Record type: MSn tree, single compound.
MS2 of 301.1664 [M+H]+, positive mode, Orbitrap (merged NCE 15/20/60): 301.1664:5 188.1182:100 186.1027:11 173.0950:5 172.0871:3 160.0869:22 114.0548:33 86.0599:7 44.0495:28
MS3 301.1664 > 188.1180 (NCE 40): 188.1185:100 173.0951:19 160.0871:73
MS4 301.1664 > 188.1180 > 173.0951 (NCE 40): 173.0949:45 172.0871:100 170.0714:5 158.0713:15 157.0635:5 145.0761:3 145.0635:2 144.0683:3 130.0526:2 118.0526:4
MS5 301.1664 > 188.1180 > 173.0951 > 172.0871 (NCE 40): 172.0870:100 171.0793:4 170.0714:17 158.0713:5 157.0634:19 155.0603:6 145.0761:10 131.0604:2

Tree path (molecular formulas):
C16H21N4O2+ -(C5H7NO2)-> C11H14N3+ -(CH3)-> C10H11N3+ -(H)-> C10H10N3+
1. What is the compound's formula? C16H20N4O2
2. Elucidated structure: CC(=O)N(C)CC(=O)N1CCCc2c1ccc1c2ncn1C
